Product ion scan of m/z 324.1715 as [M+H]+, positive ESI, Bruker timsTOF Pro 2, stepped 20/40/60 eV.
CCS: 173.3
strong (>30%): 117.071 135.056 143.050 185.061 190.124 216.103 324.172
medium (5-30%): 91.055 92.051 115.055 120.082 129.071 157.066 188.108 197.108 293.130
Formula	C19H21N3O2
Smiles	C1(c2ccccc2)C(C(=O)NCc2cccnc2)CCC(=O)N1C
